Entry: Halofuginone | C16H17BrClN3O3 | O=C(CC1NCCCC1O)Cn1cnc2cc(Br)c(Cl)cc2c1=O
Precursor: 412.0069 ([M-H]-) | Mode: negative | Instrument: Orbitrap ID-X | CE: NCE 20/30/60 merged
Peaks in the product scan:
mzs: [78.9183, 176.9855, 213.9050, 256.9113, 270.9268, 288.9376, 312.9372, 412.0057]
intensities: [0.43, 0.10, 0.05, 1.00, 0.38, 0.17, 0.13, 0.47]
